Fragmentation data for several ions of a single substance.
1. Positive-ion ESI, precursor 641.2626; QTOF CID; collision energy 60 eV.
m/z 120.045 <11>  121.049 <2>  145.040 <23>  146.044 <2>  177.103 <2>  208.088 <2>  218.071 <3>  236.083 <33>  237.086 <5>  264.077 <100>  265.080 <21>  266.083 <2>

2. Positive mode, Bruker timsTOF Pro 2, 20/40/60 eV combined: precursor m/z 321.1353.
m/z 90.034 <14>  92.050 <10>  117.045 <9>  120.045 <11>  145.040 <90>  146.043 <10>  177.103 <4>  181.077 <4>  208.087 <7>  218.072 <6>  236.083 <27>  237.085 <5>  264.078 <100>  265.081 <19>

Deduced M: 320.1277 from 641.2626 as [2M+H]+, 320.1280 from 321.1353 as [M+H]+.
1. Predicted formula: C18H16N4O2
2. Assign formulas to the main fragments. from the [M+H]+ precursor, 264.078 C15H10N3O2+, 236.083 C14H10N3O+, 145.040 C8H5N2O+, 120.045 C7H6NO+, 90.034 C6H4N+
3. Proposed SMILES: O=C(NC1CC1)c1cccc(NC(=O)c2n[nH]c3ccccc23)c1
